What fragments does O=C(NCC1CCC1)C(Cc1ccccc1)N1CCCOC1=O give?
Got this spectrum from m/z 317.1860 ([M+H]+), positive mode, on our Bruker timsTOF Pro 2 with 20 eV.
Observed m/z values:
160.113 5
204.103 100
232.098 30
Ion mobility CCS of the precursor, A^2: 174.7
